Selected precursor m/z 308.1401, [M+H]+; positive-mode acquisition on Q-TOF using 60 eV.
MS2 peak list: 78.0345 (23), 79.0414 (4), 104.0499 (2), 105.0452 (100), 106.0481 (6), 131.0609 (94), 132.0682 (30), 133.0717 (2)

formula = C18H17N3O2
smiles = O=C(Nc1cccc(OCc2cn3ccccc3n2)c1)C1CC1
